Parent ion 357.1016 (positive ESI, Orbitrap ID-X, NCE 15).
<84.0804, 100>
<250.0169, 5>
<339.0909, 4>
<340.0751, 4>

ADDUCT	[M+H]+
FORMULA	C17H16N4O3S
FRAGMENTS	340.0751 C17H14N3O3S+, 339.0909 C17H15N4O2S+, 84.0804 C5H10N+
NEUTRAL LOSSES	H3N (ammonia) to 340.0751, H2O (water) to 339.0909
SMILES	n1c(C2(N)CCCC2)noc1-c1csc(-c2ccc3c(c2)OCO3)n1
